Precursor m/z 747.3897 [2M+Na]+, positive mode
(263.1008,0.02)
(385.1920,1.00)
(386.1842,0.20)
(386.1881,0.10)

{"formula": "C20H27FN2O3", "instrument": "Bruker timsTOF Pro 2", "collision_energy": "40 eV"}
